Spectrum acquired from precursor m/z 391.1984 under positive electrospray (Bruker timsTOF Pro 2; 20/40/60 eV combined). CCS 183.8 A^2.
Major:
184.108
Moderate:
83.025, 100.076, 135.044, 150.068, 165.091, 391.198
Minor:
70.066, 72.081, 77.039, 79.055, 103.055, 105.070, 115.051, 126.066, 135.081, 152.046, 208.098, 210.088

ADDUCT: [M+H]+
FORMULA: C19H26N4O5
SMILES: COc1ccc(OC)c(CCNC(=O)N2CC(C)OC(c3nc(C)no3)C2)c1
